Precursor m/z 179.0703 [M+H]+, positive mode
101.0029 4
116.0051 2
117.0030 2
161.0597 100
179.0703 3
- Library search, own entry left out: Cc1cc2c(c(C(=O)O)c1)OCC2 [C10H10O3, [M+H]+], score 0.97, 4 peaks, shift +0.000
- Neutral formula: C10H10O3
- Assigned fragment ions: 161.0597 C10H9O2+, 101.0029 C7HO+
- Compound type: Organoheterocyclic compounds / Coumarans
- Identify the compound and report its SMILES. CC1Cc2cccc(C(=O)O)c2O1
- Instrument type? Orbitrap ID-X
- Collision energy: NCE 15%
